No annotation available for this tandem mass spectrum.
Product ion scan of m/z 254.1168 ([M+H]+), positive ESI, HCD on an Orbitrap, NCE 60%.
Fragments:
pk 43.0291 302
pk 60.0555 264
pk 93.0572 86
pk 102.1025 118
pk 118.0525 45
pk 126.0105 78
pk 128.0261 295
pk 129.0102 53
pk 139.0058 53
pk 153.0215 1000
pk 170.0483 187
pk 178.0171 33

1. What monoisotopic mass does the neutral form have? 253.1094
2. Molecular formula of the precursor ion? C11H17ClN5+
3. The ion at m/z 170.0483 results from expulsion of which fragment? C4H8N2
4. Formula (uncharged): C11H16ClN5
5. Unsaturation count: 6
6. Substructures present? aniline nitrogen, guanidine, benzene ring, aryl chloride
7. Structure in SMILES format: CC(C)N=C(N)N=C(N)Nc1ccc(Cl)cc1
8. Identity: chlorguanide
